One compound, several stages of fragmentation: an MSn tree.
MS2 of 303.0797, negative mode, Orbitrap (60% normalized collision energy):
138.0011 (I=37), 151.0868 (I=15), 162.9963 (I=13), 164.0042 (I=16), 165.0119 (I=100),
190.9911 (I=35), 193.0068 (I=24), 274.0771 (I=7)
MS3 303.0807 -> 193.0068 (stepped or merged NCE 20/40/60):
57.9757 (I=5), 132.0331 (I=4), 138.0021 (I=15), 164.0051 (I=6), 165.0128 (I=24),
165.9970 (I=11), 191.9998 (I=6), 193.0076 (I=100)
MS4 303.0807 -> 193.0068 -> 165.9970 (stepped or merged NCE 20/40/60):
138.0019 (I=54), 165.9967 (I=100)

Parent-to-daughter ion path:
C15H15N2O3S- -(C7H10O)-> C8H5N2O2S- -(CHN)-> C7H4NO2S-
{"adduct": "[M-H]-", "formula": "C15H16N2O3S", "smiles": "O=C(Nc1nc2cc3c(cc2s1)OCO3)C1CCCCC1"}
